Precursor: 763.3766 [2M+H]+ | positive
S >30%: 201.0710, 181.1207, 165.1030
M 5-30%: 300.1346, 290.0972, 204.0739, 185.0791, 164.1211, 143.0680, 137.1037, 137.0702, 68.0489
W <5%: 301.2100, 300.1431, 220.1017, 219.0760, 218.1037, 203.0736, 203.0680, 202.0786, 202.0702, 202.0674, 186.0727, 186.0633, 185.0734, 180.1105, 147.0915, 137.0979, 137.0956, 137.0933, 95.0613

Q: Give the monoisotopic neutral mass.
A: 381.1835
Q: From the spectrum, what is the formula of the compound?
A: C17H27N5O3S
Q: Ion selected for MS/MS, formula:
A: C34H55N10O6S2+
Q: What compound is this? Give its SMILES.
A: CCc1nn(C)c(CC)c1S(=O)(=O)NC1CCCOC1c1cnn(C)c1
Q: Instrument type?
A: Bruker timsTOF Pro 2
Q: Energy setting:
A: 60 eV
Q: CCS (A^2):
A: 269.5
